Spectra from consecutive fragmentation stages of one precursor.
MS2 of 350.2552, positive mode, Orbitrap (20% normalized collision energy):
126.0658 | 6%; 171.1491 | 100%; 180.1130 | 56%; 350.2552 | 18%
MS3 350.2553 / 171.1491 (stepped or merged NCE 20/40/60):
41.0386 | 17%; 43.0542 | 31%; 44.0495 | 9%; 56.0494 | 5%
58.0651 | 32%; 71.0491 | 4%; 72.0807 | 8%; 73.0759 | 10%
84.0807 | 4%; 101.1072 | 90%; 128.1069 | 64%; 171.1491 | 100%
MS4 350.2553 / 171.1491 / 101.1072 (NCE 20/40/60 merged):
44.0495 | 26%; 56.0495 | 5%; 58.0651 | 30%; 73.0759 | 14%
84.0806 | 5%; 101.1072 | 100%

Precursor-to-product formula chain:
C18H32N5O2+, minus C9H13N3O gives C9H19N2O+, minus C4H6O gives C5H13N2+
Adduct: [M+H]+
Formula: C18H31N5O2
Smiles: CCC(C)n1nc(NC(=O)N2CCCN(C(=O)C(C)C)CC2)cc1C
